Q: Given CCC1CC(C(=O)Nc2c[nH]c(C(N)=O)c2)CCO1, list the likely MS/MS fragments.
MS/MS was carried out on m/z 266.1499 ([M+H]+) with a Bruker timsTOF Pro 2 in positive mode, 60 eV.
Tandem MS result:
strong (>30%): 109.0406 [C5H5N2O+] 107.0248 [C5H3N2O+] 95.0866 [C7H11+] 83.0612 [C4H7N2+] 81.0454 [C4H5N2+]
medium (5-30%): 175.0512 [C9H7N2O2+] 121.0417 [C6H5N2O+] 120.0322 [C6H4N2O+] 118.0530 [C7H6N2+] 104.0506 93.0707 [C7H9+] 92.0371 [C5H4N2+] 91.0548 [C7H7+] 80.0141 [C4H2NO+] 79.0552 [C6H7+] 77.0394 [C6H5+]
CCS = 166.3
